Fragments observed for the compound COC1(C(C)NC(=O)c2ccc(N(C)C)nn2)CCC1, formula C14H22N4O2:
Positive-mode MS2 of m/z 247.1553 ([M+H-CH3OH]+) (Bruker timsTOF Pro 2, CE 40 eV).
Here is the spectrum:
[94.0653, 100] "C6H8N+"
[122.0627, 87]
[150.0668, 74] "C7H8N3O+"
[93.0453, 56] "C5H5N2+"
[79.0416, 35] "C5H5N+"
[95.0608, 32]
[81.0447, 16] "C4H5N2+"
[107.0478, 8] "C7H7O+"
[79.0539, 7] "C6H7+"
[149.0829, 7] "C7H9N4+"
[68.0497, 7] "C4H6N+"
[81.0700, 6] "C6H9+"
[105.0451, 6] "C6H5N2+"
[80.0370, 6] "C4H4N2+"
[78.0337, 4] "C5H4N+"
